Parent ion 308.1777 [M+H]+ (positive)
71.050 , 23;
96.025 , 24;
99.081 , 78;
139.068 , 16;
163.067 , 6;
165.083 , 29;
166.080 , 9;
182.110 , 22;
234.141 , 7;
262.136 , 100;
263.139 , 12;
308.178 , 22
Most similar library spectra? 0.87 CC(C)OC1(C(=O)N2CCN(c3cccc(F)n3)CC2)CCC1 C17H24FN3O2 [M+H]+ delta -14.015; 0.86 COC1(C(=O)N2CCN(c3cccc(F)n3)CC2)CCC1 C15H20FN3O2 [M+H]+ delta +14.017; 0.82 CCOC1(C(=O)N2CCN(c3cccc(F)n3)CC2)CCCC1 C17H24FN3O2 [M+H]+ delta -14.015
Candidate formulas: C16H22FN3O2 (+2.7 ppm), C16H25N3OS (-4.6 ppm), C11H23ClFN7 (+5.4 ppm), C11H22F5N3O (+6.9 ppm); 17 CHNOPSFCl formulas within 10 ppm
Molecular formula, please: C16H22FN3O2
Composition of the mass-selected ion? C16H23FN3O2+
Fragment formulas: 262.136 C14H17FN3O+, 165.083 C9H10FN2+, 99.081 C6H11O+
Mass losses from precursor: C2H6O (ethanol) to 262.136
Report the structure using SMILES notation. CCOC1(C(=O)N2CCN(c3cccc(F)n3)CC2)CCC1
Which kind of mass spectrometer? Bruker timsTOF Pro 2
Collision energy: 20/40/60 eV combined
Collision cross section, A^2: 168.8
